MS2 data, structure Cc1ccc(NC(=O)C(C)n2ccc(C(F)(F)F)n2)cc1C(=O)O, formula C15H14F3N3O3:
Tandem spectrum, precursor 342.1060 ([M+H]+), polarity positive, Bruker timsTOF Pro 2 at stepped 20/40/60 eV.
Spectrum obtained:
95.0300:2 106.0658:4 117.0267:12 117.0580:5 118.0657:2 119.0736:3 123.0361:5 132.0815:5 134.0614:2 134.0969:6[C9H12N+] 143.0426:47 160.0764:4 163.0486:49[C6H6F3N2+] 178.0867:12[C10H12NO2+] 324.0958:100[C15H13F3N3O2+] 342.1059:2[C15H15F3N3O3+]
CCS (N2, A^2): 174.6
